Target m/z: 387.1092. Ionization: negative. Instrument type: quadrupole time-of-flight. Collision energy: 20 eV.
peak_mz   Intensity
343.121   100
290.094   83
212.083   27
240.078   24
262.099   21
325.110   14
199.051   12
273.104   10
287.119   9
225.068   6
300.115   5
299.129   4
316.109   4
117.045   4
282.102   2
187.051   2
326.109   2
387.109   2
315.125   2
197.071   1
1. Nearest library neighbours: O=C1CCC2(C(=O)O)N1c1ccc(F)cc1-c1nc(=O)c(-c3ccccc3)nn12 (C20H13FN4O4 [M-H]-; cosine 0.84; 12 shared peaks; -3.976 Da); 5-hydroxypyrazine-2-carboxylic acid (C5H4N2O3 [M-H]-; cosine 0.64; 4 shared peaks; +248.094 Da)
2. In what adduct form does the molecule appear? [M-H]-
3. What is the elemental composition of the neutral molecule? C21H16N4O4
4. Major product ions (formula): 343.121 C20H15N4O2-, 290.094 C17H12N3O2-, 262.099 C16H12N3O-, 240.078 C13H10N3O2-, 212.083 C12H10N3O-
5. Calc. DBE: 16
6. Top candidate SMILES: Cc1cccc2c1N1C(=O)CCC1(C(=O)O)n1nc(-c3ccccc3)c(=O)nc1-2
